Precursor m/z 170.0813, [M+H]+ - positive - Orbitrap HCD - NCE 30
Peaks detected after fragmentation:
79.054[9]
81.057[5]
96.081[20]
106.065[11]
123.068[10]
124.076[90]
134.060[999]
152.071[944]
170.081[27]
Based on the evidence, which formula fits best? C8H11NO3. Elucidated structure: Cc1ncc(CO)c(CO)c1O. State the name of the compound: pyridoxine.
